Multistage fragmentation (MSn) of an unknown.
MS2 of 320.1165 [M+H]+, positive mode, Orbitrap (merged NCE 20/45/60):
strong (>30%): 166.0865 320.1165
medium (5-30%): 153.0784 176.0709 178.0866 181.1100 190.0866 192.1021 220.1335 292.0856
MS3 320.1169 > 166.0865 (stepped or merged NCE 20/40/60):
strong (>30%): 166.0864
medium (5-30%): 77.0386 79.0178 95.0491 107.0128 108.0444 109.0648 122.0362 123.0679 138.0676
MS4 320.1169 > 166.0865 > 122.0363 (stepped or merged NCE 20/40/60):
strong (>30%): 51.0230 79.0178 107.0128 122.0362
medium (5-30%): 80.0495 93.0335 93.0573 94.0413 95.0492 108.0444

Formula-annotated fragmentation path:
C13H22NO6S+ -(C4H10O4S)-> C9H12NO2+ -(C2H6N)-> C7H6O2+
MolecularFormula: C13H21NO6S. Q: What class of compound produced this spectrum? Benzene and substituted derivatives / Methoxybenzenes. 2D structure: O=S(=O)(O)CC(O)CN(CC)c1cc(OC)cc(OC)c1. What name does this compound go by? DAOS.
